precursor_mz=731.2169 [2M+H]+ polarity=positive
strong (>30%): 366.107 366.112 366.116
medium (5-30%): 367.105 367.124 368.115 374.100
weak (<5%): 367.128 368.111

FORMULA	C16H19N3O5S
PRECURSOR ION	C32H39N6O10S2+
INSTRUMENT	Bruker timsTOF Pro 2
COLLISION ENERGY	20 eV
CCS	257.3
